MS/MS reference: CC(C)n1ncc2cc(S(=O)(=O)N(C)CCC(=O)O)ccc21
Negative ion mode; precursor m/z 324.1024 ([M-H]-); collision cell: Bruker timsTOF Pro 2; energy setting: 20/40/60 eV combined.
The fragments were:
MINOR: 93.998, 162.998 | INTERMEDIATE: 144.057, 145.065 | DOMINANT: 252.081
